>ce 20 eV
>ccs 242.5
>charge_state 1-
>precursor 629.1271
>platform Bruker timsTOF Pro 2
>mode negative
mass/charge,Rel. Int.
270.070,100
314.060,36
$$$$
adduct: [2M-H]-
formula: C14H15ClFNO4
name: 2-(4-chloro-3-fluorophenyl)-2-[(oxan-4-yl)formamido]acetic acid
smiles: O=C(NC(C(=O)O)c1ccc(Cl)c(F)c1)C1CCOCC1
